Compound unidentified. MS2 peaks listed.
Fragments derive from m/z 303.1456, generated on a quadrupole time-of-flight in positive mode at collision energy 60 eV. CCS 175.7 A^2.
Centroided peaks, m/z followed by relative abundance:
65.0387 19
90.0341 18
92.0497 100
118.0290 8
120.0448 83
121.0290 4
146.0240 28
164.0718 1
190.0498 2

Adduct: [M+H]+
Formula: C15H18N4O3
Name: 2-(3,5-dimethyl-1H-pyrazol-1-yl)ethyl 4-(carbamoylamino)benzoate
Smiles: Cc1cc(C)n(CCOC(=O)c2ccc(NC(N)=O)cc2)n1
